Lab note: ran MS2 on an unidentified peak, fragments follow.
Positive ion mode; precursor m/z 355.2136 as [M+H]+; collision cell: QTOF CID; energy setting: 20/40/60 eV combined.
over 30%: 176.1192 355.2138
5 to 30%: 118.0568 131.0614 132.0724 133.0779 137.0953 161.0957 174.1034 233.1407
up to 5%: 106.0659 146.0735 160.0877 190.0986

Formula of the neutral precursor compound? C20H26N4O2. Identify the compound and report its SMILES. CN(C)c1ccc(C2CCCN2C(=O)COc2cc(C)ccc2C)nn1.
